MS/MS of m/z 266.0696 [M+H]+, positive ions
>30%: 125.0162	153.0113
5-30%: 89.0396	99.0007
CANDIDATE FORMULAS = C12H12ClN3O2 (+2.0 ppm), C11H12N3O3P (+2.6 ppm), C10H8FN5O3 (+4.6 ppm), C6H14ClF2N3O4 (-6.7 ppm); 27 CHNOPSFCl formulas within 10 ppm
FORMULA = C12H12ClN3O2
FRAGMENTS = 153.0113 C8H6ClO+, 125.0162 C7H6Cl+, 89.0396 C7H5+
DIAGNOSTIC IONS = 125.0162 = chlorobenzyl
SMILES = Cc1nc(CNC(=O)c2ccc(C)c(Cl)c2)no1
NAME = 3-chloro-4-methyl-N-[(5-methyl-1,2,4-oxadiazol-3-yl)methyl]benzamide
INSTRUMENT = Bruker timsTOF Pro 2
COLLISION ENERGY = 20/40/60 eV combined
CCS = 159.6
